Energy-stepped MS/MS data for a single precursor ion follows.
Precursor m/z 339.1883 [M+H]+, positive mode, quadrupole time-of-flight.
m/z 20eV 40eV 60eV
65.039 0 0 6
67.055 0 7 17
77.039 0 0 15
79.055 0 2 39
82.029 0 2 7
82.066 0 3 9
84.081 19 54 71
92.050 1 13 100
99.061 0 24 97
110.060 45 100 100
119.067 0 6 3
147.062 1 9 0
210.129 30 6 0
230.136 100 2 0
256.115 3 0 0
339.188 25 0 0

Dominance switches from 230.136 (C12H18F2NO+) to 92.050 (C6H6N+) across the collision energy range.
Q: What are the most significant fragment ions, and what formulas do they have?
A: 230.136 C12H18F2NO+; 210.129 C12H17FNO+; 110.060 C6H8NO+; 99.061 C6H8F+; 92.050 C6H6N+; 84.081 C5H10N+; 77.039 C6H5+; 67.055 C5H7+
Q: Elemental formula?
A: C18H24F2N2O2
Q: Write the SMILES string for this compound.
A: Cc1ccnc(OC2CCN(C(=O)C3CCCCC3(F)F)CC2)c1
Q: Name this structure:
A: 2-{[1-(2,2-difluorocyclohexanecarbonyl)piperidin-4-yl]oxy}-4-methylpyridine
